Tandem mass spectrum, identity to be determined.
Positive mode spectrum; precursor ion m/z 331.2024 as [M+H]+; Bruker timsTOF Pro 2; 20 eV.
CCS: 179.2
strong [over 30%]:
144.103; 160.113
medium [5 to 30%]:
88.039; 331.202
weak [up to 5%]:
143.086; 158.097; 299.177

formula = C19H26N2O3
groups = amide, methoxy, carbamate, benzene ring
name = methyl N-(1-{2',3'-dihydro-1'H-spiro[cyclopropane-1,4'-isoquinolin]-2'-yl}-4-methyl-1-oxopentan-2-yl)carbamate
smiles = COC(=O)NC(CC(C)C)C(=O)N1Cc2ccccc2C2(CC2)C1
